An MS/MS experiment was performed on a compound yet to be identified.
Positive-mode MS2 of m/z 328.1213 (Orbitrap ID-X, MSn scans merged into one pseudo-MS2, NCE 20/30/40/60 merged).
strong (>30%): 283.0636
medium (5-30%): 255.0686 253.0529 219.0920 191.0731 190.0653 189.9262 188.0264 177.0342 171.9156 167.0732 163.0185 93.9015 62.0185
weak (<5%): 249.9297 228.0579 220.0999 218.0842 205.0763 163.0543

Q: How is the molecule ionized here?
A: [M+H]+
Q: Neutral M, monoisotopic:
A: 327.1138
Q: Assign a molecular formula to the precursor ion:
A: C18H19ClN3O+
Q: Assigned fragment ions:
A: 283.0636 C16H12ClN2O+; 255.0686 C15H12ClN2+; 219.0920 C15H11N2+
Q: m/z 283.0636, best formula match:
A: C16H12ClN2O+
Q: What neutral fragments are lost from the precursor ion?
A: C2H7N (dimethylamine or ethylamine) to 283.0636
Q: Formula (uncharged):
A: C18H18ClN3O
Q: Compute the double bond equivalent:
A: 11
Q: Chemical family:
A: Organoheterocyclic compounds > Quinolines and derivatives > Aminoquinolines and derivatives
Q: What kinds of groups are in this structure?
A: phenol; secondary amine; aniline nitrogen; benzene ring; pyridine; aryl chloride
Q: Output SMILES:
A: c1(CNCC)cc(Nc2ccnc3cc(Cl)ccc23)ccc1O
Q: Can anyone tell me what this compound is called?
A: desethylamodiaquine
